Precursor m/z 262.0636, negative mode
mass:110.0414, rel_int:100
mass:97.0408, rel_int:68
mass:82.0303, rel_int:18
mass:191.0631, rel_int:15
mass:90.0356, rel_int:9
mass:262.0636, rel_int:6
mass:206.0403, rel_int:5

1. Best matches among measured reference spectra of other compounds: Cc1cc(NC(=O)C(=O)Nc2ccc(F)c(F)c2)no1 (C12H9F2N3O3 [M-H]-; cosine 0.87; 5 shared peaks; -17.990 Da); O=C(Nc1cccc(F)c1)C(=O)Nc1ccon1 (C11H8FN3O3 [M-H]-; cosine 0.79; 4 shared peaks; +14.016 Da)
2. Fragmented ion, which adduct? [M-H]-
3. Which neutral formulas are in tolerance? C13H14NO3P (-1.0 ppm), C12H10FN3O3 (+1.0 ppm), C9H15Cl2N5 (+1.6 ppm), C8H14F4NO2P (+4.0 ppm), C10H7F2N7 (-8.5 ppm); 30 CHNOPSFCl formulas within 10 ppm
4. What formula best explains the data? C12H10FN3O3
5. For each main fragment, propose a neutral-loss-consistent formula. 110.0414 C6H5FN-; 97.0408 C4H5N2O-; 82.0303 C4H4NO-
6. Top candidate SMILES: Fc1cccc(NC(=O)C(=O)Nc2nocc2C)c1
7. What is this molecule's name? N'-(3-fluorophenyl)-N-(4-methyl-1,2-oxazol-3-yl)ethanediamide
8. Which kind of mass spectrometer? Bruker timsTOF Pro 2
9. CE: stepped 20/40/60 eV
10. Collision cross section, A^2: 158.9
